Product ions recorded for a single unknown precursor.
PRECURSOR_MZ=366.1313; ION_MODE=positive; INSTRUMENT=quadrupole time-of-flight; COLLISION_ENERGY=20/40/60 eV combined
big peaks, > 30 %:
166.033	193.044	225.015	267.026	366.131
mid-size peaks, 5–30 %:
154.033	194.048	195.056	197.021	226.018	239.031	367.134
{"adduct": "[M+H]+", "precursor_ion": "C17H24N3O2S2+", "formula": "C17H23N3O2S2", "smiles": "C(=O)(CSCc1nc2sc(C)c(C)c2c(=O)[nH]1)NC1CCCCC1"}
